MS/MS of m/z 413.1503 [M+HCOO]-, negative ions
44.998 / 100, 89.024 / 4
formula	C16H24N4O4S
groups	amide, sulfonamide, piperidine
smiles	CS(=O)(=O)N1CCC(C(=O)N2CCCC(Oc3cnccn3)C2)CC1
instrument	Orbitrap ID-X
collision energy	NCE 15%
